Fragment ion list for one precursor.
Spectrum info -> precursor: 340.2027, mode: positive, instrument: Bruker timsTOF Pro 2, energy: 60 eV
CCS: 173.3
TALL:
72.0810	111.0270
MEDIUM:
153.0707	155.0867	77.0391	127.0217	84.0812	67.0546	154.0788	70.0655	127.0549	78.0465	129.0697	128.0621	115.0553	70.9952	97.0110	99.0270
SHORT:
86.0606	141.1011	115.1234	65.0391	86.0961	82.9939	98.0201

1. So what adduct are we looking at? [M+H]+
2. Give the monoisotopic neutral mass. 339.1947
3. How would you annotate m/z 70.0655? C4H8N+
4. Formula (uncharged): C20H25N3O2
5. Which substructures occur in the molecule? lactam, urea, benzene ring
6. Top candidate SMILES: C(C)N1CCCN(C(=O)NCCc2cccc3ccccc23)CC1=O
7. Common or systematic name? 4-ethyl-N-[2-(naphthalen-1-yl)ethyl]-3-oxo-1,4-diazepane-1-carboxamide
